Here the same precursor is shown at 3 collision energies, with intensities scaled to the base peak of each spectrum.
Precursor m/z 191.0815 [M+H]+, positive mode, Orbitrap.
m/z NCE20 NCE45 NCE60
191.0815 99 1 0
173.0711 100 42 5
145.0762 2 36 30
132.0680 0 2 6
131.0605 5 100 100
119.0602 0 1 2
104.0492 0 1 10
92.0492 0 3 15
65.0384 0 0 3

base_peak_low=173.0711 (C10H9N2O+); base_peak_high=131.0605 (C8H7N2+)
{"fragments": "173.0711 C10H9N2O+, 145.0762 C9H9N2+, 131.0605 C8H7N2+", "formula": "C10H10N2O2", "smiles": "C(Cc1nc2ccccc2[nH]1)C(=O)O", "name": "Procodazole"}
